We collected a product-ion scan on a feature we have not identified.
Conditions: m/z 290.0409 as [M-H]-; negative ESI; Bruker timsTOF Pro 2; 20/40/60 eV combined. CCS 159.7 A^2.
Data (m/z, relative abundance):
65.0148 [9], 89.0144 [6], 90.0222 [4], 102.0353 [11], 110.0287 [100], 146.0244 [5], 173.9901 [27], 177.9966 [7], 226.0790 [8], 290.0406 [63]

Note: [M-H]- assumed; M = 290.0409 + 1.0073 = 291.0482 Da.
Elemental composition C13H10FN3O2S (+1.4 ppm, RDBE 10), picked from 49 formulas within 10 ppm.
Can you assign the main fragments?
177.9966 C8H4NO2S-, loss of C5H5FN2
173.9901 C5H3FN2O2S-, loss of C8H6N
102.0353 C7H4N-, loss of C6H5FN2O2S
90.0222 C5H2N2-, loss of C8H7FNO2S
89.0144 C5HN2-, loss of C8H8FNO2S
Assign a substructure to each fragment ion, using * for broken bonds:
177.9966 *S(=O)(=O)Cc1ccc(C#N)cc1
173.9901 *S(=O)(=O)Nc1ccncc1F
102.0353 *c1ccc(C#N)cc1
90.0222 *Nc1ccncc1*
The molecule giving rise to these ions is N#Cc1ccc(CS(=O)(=O)Nc2ccncc2F)cc1 (C13H10FN3O2S).
